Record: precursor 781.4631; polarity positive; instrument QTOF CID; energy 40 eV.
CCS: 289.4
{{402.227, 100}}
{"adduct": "[2M+Na]+", "formula": "C22H29N5O", "fragments": "402.227 C22H29N5NaO+"}
